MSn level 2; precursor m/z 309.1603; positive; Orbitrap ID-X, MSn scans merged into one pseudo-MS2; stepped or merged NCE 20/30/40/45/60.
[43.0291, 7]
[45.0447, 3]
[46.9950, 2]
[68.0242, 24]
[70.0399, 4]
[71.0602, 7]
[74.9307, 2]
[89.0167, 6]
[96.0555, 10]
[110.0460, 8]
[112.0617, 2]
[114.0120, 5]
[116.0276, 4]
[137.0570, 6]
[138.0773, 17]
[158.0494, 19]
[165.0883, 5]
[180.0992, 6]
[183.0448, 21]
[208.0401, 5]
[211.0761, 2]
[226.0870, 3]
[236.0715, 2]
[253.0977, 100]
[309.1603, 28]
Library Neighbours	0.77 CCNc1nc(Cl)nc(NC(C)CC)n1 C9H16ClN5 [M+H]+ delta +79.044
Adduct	[M+H]+
Candidate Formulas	C12H20N8S (-0.5 ppm), C11H22ClFN6O (+0.8 ppm), C13H26Cl2N4 (-1.4 ppm), C10H22FN6O2P (+1.4 ppm), C11H24N4O4S (+3.9 ppm); 15 CHNOPSFCl formulas within 5 ppm
Formula	C12H20N8S
Neutral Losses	C4H8 (butene) to 253.0977
Smiles	CCNc1nc(NC(C)(C)C)nc(-n2cnc(SC)n2)n1
Name	N2-TERT-BUTYL-N4-ETHYL-6-[3-(METHYLSULFANYL)-1H-1,2,4-TRIAZOL-1-YL]-1,3,5-TRIAZINE-2,4-DIAMINE
